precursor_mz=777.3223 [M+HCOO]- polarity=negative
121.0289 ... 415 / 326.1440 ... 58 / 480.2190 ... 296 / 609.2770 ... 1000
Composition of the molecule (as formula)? C36H44N8O9
Formula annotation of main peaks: 121.0289 C7H5O2-
What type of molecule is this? Amino acids, peptides, and analogues
Functional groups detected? lactam, phenol, alcohol, benzene ring, indole, pyrrolidine
SMILES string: CC(C)C1NC(=O)CNC(=O)C2CCCN2C(=O)C(Cc2c[nH]c3ccccc23)NC(=O)CNC(=O)C(C(O)c2ccc(O)cc2)NC(=O)CNC1=O
Genus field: Aspergillus
Instrument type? Orbitrap ID-X
Collision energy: NCE 20%
